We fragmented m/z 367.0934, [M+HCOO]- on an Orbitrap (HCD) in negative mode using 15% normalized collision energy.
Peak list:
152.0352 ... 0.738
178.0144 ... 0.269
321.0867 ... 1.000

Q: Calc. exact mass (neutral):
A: 322.0954
Q: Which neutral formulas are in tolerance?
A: C16H16F2N2OS (+0.2 ppm), C18H14N2O4 (-0.5 ppm), C9H20ClFN2O7 (+2.8 ppm); 36 CHNOPSFCl formulas within 5 ppm
Q: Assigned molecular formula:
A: C18H14N2O4
Q: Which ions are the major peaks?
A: 321.0867 C18H13N2O4-, 178.0144 C8H4NO4-, 152.0352 C7H6NO3-
Q: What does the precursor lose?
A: CH2O2 (formic acid from the adduct) to 321.0867
Q: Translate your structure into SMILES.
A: O=C(Nc1cc(O)cc(C(=O)O)c1)Nc1ccc2ccccc2c1
Q: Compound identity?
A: FzM1.8
